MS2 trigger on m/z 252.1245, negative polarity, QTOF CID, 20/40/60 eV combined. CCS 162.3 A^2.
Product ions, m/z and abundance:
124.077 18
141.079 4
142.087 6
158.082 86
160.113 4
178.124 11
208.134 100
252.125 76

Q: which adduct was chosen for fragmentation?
[M-H]-
Computed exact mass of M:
253.1314
Annotated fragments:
208.134 C12H18NO2-; 178.124 C11H16NO-; 160.113 C11H14N-; 158.082 C7H12NO3-; 142.087 C7H12NO2-; 141.079 C7H11NO2-; 124.077 C7H10NO-
Looking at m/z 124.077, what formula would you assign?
C7H10NO-
Deduce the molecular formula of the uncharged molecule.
C13H19NO4
Detected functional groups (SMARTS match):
carboxylic acid, amide
Structure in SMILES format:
O=C(O)CN(C(=O)C1CC=CC1)C1CCOCC1
